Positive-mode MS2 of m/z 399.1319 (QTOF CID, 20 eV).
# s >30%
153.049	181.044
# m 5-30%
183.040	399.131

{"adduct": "[M+H]+", "formula": "C20H22N4OS2", "precursor_ion": "C20H23N4OS2+", "fragments": "181.044 C8H9N2OS+, 153.049 C7H9N2S+", "smiles": "c1(C)nc(NC(=O)C2CCCN2c2nccs2)sc1Cc1ccc(C)cc1", "name": "N-{4-methyl-5-[(4-methylphenyl)methyl]-1,3-thiazol-2-yl}-1-(1,3-thiazol-2-yl)pyrrolidine-2-carboxamide"}
